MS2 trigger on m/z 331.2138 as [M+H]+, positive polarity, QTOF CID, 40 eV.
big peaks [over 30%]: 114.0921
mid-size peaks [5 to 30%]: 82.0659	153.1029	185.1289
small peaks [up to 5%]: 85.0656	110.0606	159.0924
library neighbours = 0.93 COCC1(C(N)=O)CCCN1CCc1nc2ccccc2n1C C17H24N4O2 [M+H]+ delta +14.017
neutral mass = 330.2056
formula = C18H26N4O2
groups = amide; methoxy; tertiary amine; benzene ring; pyrrolidine; imidazole
smiles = CNC(=O)C1(COC)CCCN1CCc1nc2ccccc2n1C
name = 2-(methoxymethyl)-N-methyl-1-[2-(1-methyl-1H-1,3-benzodiazol-2-yl)ethyl]pyrrolidine-2-carboxamide
